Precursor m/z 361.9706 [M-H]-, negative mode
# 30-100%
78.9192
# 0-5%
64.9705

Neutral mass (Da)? 362.9776. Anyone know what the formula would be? C12H14BrNO5S. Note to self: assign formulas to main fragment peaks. 78.9192 Br-. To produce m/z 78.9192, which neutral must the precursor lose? C12H13NO5S. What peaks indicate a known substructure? 78.9192 = bromide. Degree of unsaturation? 6. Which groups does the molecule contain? carboxylic acid; methoxy; sulfonamide; benzene ring; aryl bromide. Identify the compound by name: 3-(5-bromo-2-methoxybenzenesulfonamido)cyclobutane-1-carboxylic acid. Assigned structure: COc1ccc(Br)cc1S(=O)(=O)NC1CC(C(=O)O)C1. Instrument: Bruker timsTOF Pro 2. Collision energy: 60 eV. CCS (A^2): 170.3.
